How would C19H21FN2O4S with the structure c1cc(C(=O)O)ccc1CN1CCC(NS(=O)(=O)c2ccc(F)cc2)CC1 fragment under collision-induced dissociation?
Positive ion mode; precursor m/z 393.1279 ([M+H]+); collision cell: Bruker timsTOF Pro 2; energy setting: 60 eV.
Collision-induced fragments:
# big peaks [30-100%]
107.0495 [C7H7O+] / 135.0444 [C8H7O2+]
# mid-size peaks [5-30%]
77.0389 [C6H5+]
# small peaks [0-5%]
79.0550
CCS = 191.3
